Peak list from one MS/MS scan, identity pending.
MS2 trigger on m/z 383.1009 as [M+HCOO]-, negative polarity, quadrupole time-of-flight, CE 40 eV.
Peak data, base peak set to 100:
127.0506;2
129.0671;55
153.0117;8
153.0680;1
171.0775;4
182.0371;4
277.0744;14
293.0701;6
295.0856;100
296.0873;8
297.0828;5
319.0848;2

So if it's [M+HCOO]-, the molecule itself is 383.1009 - 44.9982 = 338.1027 Da.
Formula: C16H19ClN2O4, -1.9 ppm, RDBE 8 (one of 84 candidates at 10 ppm).
Fragment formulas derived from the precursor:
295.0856 C14H16ClN2O3-, loss of C3H4O3
293.0701 C14H14ClN2O3-, loss of C3H6O3
277.0744 C14H14ClN2O2-, loss of C3H6O4
182.0371 C9H9ClNO-, loss of C8H11NO5
171.0775 C7H11N2O3-, loss of C10H9ClO3
153.0117 C8H6ClO-, loss of C9H14N2O5
129.0671 C5H9N2O2-, loss of C12H11ClO4
Substructure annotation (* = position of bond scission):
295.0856 *N1CC(O)CC1C(=O)NCc1cc(Cl)cc2c1OCC2
293.0701 *N1CC(O)CC1C(=O)NCc1cc(Cl)cc2c1OCC2
277.0744 *C1CC(C(=O)NCc2cc(Cl)cc3c2OCC3)N(*)C1
182.0371 *NCc1cc(Cl)cc2c1OCC2
Conclusion: (2R,4S)-1-acetyl-N-[(5-chloro-2,3-dihydro-1-benzofuran-7-yl)methyl]-4-hydroxypyrrolidine-2-carboxamide, C16H19ClN2O4, OC1CC(C(=O)NCc2cc(Cl)cc3c2OCC3)N(C(C)=O)C1.
